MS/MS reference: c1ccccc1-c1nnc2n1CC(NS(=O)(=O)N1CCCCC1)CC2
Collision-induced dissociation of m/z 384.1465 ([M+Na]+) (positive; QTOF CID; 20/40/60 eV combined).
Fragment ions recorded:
dominant: 299.0582 [C12H12N4NaO2S+] / 384.1492 [C17H23N5NaO2S+]
intermediate: 83.0602 / 100.0765
minor: 85.0762 / 194.9877 / 202.0965 / 300.0693 / 301.0607 [C11H12N5NaO2S+]
CCS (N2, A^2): 190.3
